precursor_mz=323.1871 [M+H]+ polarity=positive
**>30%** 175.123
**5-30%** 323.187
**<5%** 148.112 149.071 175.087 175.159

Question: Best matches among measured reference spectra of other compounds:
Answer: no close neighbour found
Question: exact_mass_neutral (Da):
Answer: 322.1794
Question: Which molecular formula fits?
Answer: C19H22N4O
Question: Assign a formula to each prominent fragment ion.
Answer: 175.123 C11H15N2+
Question: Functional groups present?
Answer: aniline nitrogen, nitrile, benzene ring, pyridine
Question: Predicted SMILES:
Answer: CCN(CC)c1ccc(C=Nn2c(C)cc(C)c(C#N)c2=O)cc1
Question: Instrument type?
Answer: Orbitrap ID-X
Question: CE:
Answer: NCE 15%
